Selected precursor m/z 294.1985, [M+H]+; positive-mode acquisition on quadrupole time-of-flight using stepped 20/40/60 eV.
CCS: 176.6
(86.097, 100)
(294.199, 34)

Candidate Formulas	C13H25F2N3O2 (-0.9 ppm), C16H24FN3O (+3.0 ppm), C9H21F2N9 (+8.3 ppm), C13H28FN3OS (-8.5 ppm); 10 CHNOPSFCl formulas within 10 ppm
Formula	C16H24FN3O
Precursor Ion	C16H25FN3O+
Fragments	86.097 C5H12N+
Smiles	CCN(CC)CC(=O)Nc1cc(F)cc(N2CCCC2)c1
